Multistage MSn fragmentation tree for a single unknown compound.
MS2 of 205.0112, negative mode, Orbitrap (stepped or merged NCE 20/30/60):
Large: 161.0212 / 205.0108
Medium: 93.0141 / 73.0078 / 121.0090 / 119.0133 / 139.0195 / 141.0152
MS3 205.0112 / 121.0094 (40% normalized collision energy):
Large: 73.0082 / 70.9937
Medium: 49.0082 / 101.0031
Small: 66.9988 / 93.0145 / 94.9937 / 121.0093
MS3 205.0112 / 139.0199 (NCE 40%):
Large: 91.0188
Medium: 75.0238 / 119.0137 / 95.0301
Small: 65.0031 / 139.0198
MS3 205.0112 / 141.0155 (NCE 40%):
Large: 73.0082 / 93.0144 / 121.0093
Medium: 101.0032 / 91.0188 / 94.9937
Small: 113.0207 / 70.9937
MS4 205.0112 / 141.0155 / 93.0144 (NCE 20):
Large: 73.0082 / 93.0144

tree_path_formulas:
C8H4F3O3-, minus CH2F2O2 gives C7H2FO-
C8H4F3O3-, minus CF2O gives C7H4FO2-
C8H4F3O3-, minus CHFO2 gives C7H3F2O-, minus CHFO gives C6H2F-
- How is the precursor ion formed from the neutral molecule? [M-H]-
- Elemental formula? C8H5F3O3
- Propose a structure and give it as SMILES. O=C(O)c1ccc(C(F)(F)F)c(O)c1
- Name: 3-hydroxy-4-(trifluoromethyl)benzoic Acid
